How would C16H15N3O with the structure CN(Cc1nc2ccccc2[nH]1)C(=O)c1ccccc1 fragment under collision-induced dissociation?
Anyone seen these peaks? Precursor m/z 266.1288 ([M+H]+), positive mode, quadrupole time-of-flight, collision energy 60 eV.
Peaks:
131.0608 172
105.0341 179
104.0500 155
77.0393 999
CCS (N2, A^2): 164.8
